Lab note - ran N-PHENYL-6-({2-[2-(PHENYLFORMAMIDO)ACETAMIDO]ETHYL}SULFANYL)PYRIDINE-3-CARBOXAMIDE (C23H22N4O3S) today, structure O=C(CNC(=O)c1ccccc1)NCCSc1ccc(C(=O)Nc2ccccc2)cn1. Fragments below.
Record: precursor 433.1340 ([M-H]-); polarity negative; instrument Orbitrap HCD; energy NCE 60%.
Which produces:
93.0453 21 C5H5N2-
110.0065 100 C5H4NS-
160.0399 7 C9H6NO2-
212.0827 18
229.0439 73 C12H9N2OS-
